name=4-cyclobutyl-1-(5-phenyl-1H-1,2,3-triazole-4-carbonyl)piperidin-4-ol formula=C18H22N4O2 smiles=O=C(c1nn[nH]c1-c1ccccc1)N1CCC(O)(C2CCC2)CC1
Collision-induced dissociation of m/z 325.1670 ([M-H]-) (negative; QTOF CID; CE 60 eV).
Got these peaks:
m/z	rel. int.	assignment
69.0337	2.1	C4H5O-
84.0194	28.4
89.0390	15.4
97.0653	9.9	C6H9O-
109.0673	3.5	C7H9O-
115.0416	24.3	C8H5N-
116.0500	100.0	C8H6N-
117.0452	41.1
120.0452	2.2	C7H6NO-
144.0566	35.2	C8H6N3-
170.0644	2.8
176.0823	5.8
187.0605	2.1
279.1274	2.1	C16H15N4O-
297.1357	8.7	C16H17N4O2-
Collision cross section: 184.0
